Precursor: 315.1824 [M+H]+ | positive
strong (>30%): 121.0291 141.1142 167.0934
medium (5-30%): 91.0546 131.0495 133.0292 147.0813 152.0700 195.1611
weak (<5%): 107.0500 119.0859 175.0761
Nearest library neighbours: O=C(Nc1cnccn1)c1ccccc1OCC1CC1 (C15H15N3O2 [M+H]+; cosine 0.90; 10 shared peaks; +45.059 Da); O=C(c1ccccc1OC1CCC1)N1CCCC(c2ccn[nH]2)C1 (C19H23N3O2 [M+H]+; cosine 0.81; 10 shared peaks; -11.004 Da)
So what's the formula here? C17H22N4O2
Peak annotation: 175.0761 C11H11O2+; 167.0934 C7H11N4O+; 147.0813 C10H11O+; 141.1142 C6H13N4+; 133.0292 C8H5O2+; 131.0495 C9H7O+; 121.0291 C7H5O2+; 91.0546 C7H7+
Sum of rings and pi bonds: 9
Annotation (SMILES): CC(C)c1nc(NC(=O)c2ccccc2OC2CCC2)n(C)n1
Instrument: Bruker timsTOF Pro 2
Energy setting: 40 eV
CCS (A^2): 177.1
